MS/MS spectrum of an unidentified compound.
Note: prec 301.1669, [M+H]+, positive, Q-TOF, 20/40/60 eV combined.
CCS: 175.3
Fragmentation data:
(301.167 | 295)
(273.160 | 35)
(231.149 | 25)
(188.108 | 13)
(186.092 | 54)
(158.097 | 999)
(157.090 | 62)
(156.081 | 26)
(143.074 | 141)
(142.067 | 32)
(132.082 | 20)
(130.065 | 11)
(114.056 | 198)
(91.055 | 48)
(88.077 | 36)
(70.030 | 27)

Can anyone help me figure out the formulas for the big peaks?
114.056 C5H8NO2+; 91.055 C7H7+; 88.077 C4H10NO+
The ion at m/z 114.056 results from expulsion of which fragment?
C11H13N3
Neutral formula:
C16H20N4O2
Does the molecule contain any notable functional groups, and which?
amide, benzene ring, morpholine
Any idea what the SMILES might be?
Cc1ccc(-n2nnc(CC(=O)N3CCOCC3)c2C)cc1
